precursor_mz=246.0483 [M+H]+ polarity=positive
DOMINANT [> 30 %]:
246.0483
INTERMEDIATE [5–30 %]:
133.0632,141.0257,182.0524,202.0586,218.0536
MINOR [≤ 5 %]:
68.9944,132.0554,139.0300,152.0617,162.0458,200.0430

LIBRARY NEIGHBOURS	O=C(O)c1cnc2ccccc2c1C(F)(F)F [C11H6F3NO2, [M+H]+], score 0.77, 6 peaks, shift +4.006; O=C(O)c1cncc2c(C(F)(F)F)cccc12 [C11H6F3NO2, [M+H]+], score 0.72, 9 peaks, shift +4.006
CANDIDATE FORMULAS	C9H6F3N3O2 (-0.8 ppm), C8H17Cl2NOS (+1.0 ppm), C6H13ClFN3O2S (+3.8 ppm), C12H5F2N3O (+3.9 ppm); 11 CHNOPSFCl formulas within 5 ppm
FORMULA	C9H6F3N3O2
FRAGMENTS	218.0536 C8H7F3N3O+, 202.0586 C8H7F3N3+, 200.0430 C8H5F3N3+, 182.0524 C8H6F2N3+, 133.0632 C7H7N3+
SMILES	Cn1c(C(F)(F)F)nc2cncc(C(=O)O)c21
INSTRUMENT	Orbitrap ID-X
COLLISION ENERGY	merged NCE 20/60
